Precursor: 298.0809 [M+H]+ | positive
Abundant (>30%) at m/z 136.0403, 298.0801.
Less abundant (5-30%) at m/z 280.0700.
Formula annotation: C13H10F3N3O2. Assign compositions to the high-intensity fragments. 280.0700 C13H9F3N3O+, 136.0403 C7H6NO2+. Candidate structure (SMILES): COc1ncccc1C(=O)Nc1cc(C(F)(F)F)ccn1. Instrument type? Bruker timsTOF Pro 2. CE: 20 eV.
